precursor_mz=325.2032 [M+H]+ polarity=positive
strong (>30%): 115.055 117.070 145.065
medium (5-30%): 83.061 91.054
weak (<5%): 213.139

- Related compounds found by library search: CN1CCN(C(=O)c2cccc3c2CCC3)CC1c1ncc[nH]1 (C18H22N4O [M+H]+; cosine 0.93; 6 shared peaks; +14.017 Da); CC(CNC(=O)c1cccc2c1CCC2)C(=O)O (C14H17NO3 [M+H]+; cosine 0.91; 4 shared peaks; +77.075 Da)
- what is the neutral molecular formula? C19H24N4O
- Which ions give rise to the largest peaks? 145.065 C10H9O+, 117.070 C9H9+, 115.055 C9H7+
- Output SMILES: c1cc2c(c(C(=O)N3CCN(C)C(c4nccn4C)C3)c1)CCC2
- Instrument: Bruker timsTOF Pro 2
- Energy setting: 60 eV
- CCS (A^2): 176.5
